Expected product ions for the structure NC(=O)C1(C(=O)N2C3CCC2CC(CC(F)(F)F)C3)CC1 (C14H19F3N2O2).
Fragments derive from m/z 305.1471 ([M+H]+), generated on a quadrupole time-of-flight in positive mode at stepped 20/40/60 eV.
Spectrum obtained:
# S, >30%
177.089 220.095 288.122
# M, 5-30%
93.070 149.058 305.148
# W, <5%
91.055 109.045 112.040 113.077 115.036 129.051 135.042 137.077 157.083 194.116
CCS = 165.3
